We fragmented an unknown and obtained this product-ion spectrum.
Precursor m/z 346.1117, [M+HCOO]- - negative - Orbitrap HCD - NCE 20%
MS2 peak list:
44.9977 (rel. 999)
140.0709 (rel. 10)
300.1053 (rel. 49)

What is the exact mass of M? 301.1136
What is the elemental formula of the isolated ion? C18H20NO4S-
Neutral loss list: CH2O2 (formic acid from the adduct) to 300.1053
Elemental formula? C17H19NO2S
Ring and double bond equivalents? 9
Suggested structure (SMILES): O=C(CC1CC1)NCC(O)c1ccc(-c2cccs2)cc1
